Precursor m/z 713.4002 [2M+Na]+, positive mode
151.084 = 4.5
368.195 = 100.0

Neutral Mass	345.2052
Formula	C19H27N3O3
Precursor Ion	C38H54N6NaO6+
Fragments	368.195 C19H27N3NaO3+; 151.084 C6H12N2NaO+
Smiles	COc1ccc2c(c1)CCCC2CNC(=O)N1CCCNC(=O)C1C
Name	N-[(6-methoxy-1,2,3,4-tetrahydronaphthalen-1-yl)methyl]-2-methyl-3-oxo-1,4-diazepane-1-carboxamide
Instrument	Bruker timsTOF Pro 2
Collision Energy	60 eV
Ccs	258.9
